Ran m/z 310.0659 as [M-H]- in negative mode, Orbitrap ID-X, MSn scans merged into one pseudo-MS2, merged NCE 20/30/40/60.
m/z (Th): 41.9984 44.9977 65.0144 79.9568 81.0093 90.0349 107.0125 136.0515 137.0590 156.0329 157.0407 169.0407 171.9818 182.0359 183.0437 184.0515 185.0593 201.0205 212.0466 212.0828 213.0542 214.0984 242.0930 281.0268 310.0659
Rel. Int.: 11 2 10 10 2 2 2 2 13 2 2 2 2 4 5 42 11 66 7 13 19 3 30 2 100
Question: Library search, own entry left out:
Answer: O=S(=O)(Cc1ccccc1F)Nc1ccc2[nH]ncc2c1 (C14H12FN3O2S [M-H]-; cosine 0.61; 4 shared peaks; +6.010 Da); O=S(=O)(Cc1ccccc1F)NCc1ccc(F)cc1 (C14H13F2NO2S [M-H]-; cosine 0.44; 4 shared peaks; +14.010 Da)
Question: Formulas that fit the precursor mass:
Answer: C14H7F2N7 (+0.2 ppm), C9H13N9S2 (-1.1 ppm), C13H14FN3O3S (-2.6 ppm); 30 CHNOPSFCl formulas within 5 ppm
Question: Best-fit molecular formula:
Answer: C13H14FN3O3S
Question: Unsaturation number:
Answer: 8
Question: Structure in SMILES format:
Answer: n1cc(NS(=O)(=O)Cc2ccccc2F)cnc1OCC
